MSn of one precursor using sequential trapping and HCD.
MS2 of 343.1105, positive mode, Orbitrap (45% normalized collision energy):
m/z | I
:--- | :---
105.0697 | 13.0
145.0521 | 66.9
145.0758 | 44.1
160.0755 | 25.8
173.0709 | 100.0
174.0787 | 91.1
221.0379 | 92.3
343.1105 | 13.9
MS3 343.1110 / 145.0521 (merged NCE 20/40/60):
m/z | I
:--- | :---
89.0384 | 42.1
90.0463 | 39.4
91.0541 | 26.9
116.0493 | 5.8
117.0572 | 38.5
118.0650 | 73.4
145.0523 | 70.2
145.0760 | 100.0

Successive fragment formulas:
C18H19N2O3S+, minus C9H12NO2S gives C9H7NO+
{"adduct": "[M+H]+", "formula": "C18H18N2O3S", "smiles": "Cc1cccc(CS(=O)(=O)NCc2ccc(-c3ccco3)nc2)c1"}
